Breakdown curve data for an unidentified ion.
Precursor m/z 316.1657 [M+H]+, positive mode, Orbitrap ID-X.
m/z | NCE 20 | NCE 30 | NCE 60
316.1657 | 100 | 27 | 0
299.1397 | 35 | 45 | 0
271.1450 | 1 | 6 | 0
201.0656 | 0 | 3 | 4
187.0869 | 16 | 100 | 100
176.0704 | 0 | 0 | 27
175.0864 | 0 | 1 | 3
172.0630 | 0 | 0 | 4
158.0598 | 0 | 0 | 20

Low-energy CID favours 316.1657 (C17H22N3O3+), whereas high-energy CID favours 187.0869 (C11H11N2O+).
1. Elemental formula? C17H21N3O3
2. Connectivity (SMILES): COc1ccc2ccc(NCC3(C(N)=O)CCOCC3)nc2c1
